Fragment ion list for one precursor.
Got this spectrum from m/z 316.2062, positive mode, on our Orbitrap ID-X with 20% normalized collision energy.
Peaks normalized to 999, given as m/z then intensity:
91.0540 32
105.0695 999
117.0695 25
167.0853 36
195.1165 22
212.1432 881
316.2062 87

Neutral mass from [M+H]+: 316.2062 - 1.0073 = 315.1989 Da.
Considering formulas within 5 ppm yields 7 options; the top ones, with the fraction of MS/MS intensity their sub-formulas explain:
C23H25N +0.7 ppm, 100%
C13H23F2N7 +2.0 ppm, 98%
C15H29N3O2S +2.8 ppm, 52%
C20H26FNO -2.9 ppm, 100%
Tie-break: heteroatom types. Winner C23H25N (+0.7 ppm, RDBE 12); runner-up C20H26FNO needs more element kinds.
Product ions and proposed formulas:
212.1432 C15H18N+, loss of C8H8
167.0853 C13H11+, loss of C10H15N
105.0695 C8H9+, loss of C15H17N
91.0540 C7H7+, loss of C16H19N; benzyl/tropylium
Likely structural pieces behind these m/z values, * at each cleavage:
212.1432 *NCCC(c1ccccc1)c1ccccc1
167.0853 *C(c1ccccc1)c1ccccc1
105.0695 *C(C)c1ccccc1
What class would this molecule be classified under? Diphenylmethanes
So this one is fendiline, C23H25N, with SMILES CC(NCCC(c1ccccc1)c1ccccc1)c1ccccc1.
